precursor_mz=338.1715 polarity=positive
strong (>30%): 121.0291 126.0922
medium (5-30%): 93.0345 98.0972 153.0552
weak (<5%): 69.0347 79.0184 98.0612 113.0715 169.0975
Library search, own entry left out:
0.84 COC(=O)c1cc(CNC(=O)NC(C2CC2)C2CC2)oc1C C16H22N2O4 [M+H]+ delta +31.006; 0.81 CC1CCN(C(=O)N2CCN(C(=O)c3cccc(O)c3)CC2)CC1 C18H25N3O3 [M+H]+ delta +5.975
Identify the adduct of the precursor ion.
[M+H]+
What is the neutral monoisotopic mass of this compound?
337.1638
Formula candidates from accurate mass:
C16H23N3O5 (+1.3 ppm), C14H25F2N3O2S (+2.0 ppm), C11H24ClF4N5 (-4.2 ppm), C15H24N5O2P (-7.5 ppm), C9H23F4N7S (-8.8 ppm); 37 CHNOPSFCl formulas within 10 ppm
Molecular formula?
C16H23N3O5
Annotated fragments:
153.0552 C8H9O3+, 126.0922 C7H12NO+, 121.0291 C7H5O2+, 98.0972 C6H12N+, 93.0345 C6H5O+
What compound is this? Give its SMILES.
COC(=O)c1cc(CNC(=O)NC(C)CN2CCCC2=O)oc1C
Instrument:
Bruker timsTOF Pro 2
Which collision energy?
60 eV
Collision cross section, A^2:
252.5
